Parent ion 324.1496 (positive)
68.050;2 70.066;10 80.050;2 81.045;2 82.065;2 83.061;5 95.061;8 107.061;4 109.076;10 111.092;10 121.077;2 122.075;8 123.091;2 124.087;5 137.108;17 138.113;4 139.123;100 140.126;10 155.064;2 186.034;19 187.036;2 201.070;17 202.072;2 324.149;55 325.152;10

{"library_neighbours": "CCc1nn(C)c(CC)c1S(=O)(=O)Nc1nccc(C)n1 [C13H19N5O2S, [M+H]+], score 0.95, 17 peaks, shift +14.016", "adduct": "[M+H]+", "formula": "C14H21N5O2S", "precursor_ion": "C14H22N5O2S+", "fragments": "201.070 C8H13N2O2S+; 139.123 C8H15N2+; 137.108 C8H13N2+", "smiles": "CCc1nn(C)c(CC)c1S(=O)(=O)Nc1nc(C)cc(C)n1", "instrument": "Bruker timsTOF Pro 2", "collision_energy": "stepped 20/40/60 eV", "ccs": "175.9"}
